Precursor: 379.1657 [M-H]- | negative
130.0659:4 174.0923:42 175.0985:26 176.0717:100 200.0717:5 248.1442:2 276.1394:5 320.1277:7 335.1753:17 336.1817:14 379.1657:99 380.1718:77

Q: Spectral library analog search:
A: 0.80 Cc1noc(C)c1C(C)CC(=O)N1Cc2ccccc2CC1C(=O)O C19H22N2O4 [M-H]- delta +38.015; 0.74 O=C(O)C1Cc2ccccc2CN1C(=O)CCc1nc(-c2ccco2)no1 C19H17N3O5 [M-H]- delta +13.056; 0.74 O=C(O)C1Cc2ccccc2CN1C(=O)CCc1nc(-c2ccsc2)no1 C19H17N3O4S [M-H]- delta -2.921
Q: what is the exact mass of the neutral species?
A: 380.1736
Q: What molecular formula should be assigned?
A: C22H24N2O4
Q: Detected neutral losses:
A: CO2 (carbon dioxide) to 335.1753
Q: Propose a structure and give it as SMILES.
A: c1(C)ccc(C(CC(=O)N2Cc3ccccc3CC2C(=O)O)NC(C)=O)cc1
Q: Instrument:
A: Bruker timsTOF Pro 2
Q: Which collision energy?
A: 20 eV
Q: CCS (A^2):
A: 197.4
